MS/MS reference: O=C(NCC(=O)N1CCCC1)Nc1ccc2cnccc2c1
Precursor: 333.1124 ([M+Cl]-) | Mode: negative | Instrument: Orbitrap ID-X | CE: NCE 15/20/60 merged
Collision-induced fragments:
strong (>30%): 143.061 297.134
medium (5-30%): 287.122 333.111
